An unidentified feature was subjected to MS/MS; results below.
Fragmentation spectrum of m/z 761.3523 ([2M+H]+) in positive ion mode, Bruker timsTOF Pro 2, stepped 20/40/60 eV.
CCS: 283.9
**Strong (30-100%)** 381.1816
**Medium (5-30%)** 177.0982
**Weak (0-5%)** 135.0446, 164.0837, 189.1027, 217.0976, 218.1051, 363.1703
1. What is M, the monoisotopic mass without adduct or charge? 380.1736
2. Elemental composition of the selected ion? C44H49N4O8+
3. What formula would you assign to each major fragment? 381.1816 C22H25N2O4+, 218.1051 C12H14N2O2+, 217.0976 C12H13N2O2+, 189.1027 C11H13N2O+, 135.0446 C8H7O2+
4. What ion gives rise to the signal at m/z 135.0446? C8H7O2+
5. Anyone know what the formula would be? C22H24N2O4
6. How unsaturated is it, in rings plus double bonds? 12
7. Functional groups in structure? amide, lactam, benzene ring
8. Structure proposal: CC1(C)Cc2cccc(OCC(=O)Nc3ccc4c(c3)CCCC(=O)N4)c2O1
